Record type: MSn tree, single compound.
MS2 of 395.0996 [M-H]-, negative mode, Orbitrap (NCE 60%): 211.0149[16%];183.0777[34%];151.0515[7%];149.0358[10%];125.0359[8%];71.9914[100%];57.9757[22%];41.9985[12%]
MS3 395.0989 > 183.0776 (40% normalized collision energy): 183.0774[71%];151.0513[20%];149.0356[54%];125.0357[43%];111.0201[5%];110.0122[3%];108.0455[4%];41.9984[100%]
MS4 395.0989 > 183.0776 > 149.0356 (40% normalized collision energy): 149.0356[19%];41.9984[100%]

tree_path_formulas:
C17H17F2N4O3S- -(C9H6F2N2S)-> C8H11N2O3- -(CH6O)-> C7H5N2O2-
Q: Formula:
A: C17H18F2N4O3S
Q: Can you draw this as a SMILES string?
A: C(=O)(CN1CC(OC)CC1C(N)=O)Nc1nc(-c2ccc(F)c(F)c2)cs1
